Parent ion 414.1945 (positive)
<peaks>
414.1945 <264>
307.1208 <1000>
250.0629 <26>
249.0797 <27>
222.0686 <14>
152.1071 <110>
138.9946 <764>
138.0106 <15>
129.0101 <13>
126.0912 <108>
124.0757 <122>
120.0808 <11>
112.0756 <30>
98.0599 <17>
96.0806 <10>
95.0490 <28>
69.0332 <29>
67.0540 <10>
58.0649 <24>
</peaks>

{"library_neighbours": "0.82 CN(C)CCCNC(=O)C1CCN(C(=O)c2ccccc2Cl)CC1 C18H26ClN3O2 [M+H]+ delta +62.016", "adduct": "[M+H]+", "neutral_mass": "413.1870", "candidate_formulas": "C23H28ClN3O2 (+0.5 ppm), C12H29FN9O2PS (-3.5 ppm), C16H25ClFN9O (+4.3 ppm); 46 CHNOPSFCl formulas within 5 ppm", "formula": "C23H28ClN3O2", "fragments": "307.1208 C16H20ClN2O2+; 152.1071 C9H14NO+; 138.9946 C7H4ClO+; 126.0912 C7H12NO+; 124.0757 C7H10NO+; 112.0756 C6H10NO+", "class": "Benzoyl derivatives", "smiles": "CN(CCCNC(=O)C1CCCN(C(=O)c2cccc(Cl)c2)C1)c1ccccc1", "instrument": "Orbitrap ID-X", "collision_energy": "stepped or merged NCE 20/30/60"}
